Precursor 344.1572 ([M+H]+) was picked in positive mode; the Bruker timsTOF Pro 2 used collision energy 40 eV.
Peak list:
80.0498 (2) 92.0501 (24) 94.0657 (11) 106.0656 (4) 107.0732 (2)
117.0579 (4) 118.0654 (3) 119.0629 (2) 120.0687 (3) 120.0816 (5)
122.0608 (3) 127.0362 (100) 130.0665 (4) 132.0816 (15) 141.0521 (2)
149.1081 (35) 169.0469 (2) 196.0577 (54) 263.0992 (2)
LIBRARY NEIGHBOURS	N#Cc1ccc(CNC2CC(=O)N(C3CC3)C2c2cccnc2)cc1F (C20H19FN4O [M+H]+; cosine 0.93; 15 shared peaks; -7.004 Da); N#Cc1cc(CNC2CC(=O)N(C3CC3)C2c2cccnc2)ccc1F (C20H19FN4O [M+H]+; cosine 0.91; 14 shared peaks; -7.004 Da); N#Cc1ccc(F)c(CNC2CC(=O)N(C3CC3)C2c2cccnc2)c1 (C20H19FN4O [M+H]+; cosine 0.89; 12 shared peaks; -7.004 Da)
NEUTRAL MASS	343.1496
CANDIDATE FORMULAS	C14H25N5OS2 (-0.4 ppm), C19H19F2N3O (+0.9 ppm), C21H23ClFN (-1.1 ppm), C15H31Cl2NOS (-1.2 ppm); 50 CHNOPSFCl formulas within 10 ppm
FORMULA	C19H19F2N3O
PRECURSOR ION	C19H20F2N3O+
FRAGMENTS	196.0577 C10H8F2NO+; 127.0362 C7H5F2+; 122.0608 C7H8NO+; 106.0656 C7H8N+
GROUPS	lactam, secondary amine, benzene ring, pyridine, aryl fluoride
SMILES	O=C1CC(NCc2cccc(F)c2F)C(c2cccnc2)N1C1CC1
